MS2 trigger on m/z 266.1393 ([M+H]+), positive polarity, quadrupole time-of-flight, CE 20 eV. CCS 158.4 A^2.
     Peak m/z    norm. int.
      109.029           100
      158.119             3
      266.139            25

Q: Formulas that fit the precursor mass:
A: C14H19NO4 (+2.3 ppm), C12H16FN5O (-7.0 ppm), C14H20ClN3 (-9.6 ppm); 13 CHNOPSFCl formulas within 10 ppm
Q: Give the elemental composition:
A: C14H19NO4
Q: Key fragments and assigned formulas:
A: 109.029 C6H5O2+
Q: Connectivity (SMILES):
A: O=C(c1ccoc1C)N1CCC(C(=O)OC)C(C)C1
